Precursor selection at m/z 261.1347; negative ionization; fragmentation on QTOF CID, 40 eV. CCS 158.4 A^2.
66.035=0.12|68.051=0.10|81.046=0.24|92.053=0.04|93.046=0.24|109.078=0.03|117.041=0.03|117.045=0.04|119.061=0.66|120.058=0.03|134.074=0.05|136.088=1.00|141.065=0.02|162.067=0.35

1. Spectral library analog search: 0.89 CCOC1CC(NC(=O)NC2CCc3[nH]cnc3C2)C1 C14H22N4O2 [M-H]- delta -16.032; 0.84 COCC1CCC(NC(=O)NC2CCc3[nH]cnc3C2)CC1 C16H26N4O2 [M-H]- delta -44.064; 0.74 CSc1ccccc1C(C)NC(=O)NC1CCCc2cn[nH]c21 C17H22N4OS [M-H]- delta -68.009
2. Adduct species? [M-H]-
3. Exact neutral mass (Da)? 262.1430
4. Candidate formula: C13H18N4O2
5. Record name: 3-[(1R,5S,6R)-3-oxabicyclo[3.1.0]hexan-6-yl]-1-(4,5,6,7-tetrahydro-1H-1,3-benzodiazol-5-yl)urea
6. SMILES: O=C(NC1CCc2[nH]cnc2C1)NC1C2COCC21
